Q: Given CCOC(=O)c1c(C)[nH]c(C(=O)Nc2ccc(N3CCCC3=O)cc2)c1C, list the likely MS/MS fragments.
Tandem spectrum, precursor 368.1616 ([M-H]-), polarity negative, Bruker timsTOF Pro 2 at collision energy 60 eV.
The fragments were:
s [> 30 %]: [92.0515 93.0590 94.0672 166.0876 175.0884]
m [5–30 %]: [106.0536 122.0614 133.0402 137.0491 147.0563]
w [≤ 5 %]: [107.0617 133.0751]
Ion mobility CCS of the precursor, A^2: 203.4
